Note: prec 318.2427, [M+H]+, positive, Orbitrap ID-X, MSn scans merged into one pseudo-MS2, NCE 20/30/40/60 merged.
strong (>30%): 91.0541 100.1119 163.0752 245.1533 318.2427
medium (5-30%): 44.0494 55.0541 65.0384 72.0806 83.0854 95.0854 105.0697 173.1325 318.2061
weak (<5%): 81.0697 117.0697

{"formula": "C20H31NO2", "smiles": "CCN(CC)CCOC(=O)C(c1ccccc1)C1CCCCC1", "name": "drofenine"}
